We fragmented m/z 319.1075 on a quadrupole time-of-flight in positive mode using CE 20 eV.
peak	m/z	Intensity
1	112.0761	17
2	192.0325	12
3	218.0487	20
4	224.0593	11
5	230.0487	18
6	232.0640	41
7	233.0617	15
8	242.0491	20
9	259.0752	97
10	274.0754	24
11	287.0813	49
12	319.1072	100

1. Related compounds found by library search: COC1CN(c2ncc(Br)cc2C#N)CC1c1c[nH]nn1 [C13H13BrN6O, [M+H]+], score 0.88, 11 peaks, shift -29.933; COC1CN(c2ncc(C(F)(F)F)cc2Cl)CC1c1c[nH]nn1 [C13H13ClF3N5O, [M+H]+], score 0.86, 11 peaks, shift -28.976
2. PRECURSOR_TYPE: [M+H]+
3. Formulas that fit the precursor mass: C14H15ClN6O (+2.0 ppm), C12H22F3O2PS (-8.8 ppm), C15H18N4S2 (+9.2 ppm); 71 CHNOPSFCl formulas within 10 ppm
4. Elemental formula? C14H15ClN6O
5. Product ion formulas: 287.0813 C13H12ClN6+, 232.0640 C12H11ClN3+, 230.0487 C12H9ClN3+, 224.0593 C10H11ClN3O+, 218.0487 C11H9ClN3+, 192.0325 C9H7ClN3+
6. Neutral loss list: CH4O (methanol) to 287.0813
7. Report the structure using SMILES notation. COC1CN(c2nc(C)c(C#N)cc2Cl)CC1c1c[nH]nn1
8. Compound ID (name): 5-chloro-6-[(3S,4S)-3-methoxy-4-(1H-1,2,3-triazol-4-yl)pyrrolidin-1-yl]-2-methylpyridine-3-carbonitrile
